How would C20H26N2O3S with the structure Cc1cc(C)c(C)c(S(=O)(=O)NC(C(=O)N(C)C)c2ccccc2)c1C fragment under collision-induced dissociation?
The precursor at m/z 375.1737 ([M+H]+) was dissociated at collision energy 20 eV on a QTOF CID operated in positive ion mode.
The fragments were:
INTENSE (30-100%) at m/z 241.0650 134.0970.
MODERATE (5-30%) at m/z 168.0118 162.0920 133.1017.
FAINT (0-5%) at m/z 375.1727 302.1222 243.0628.
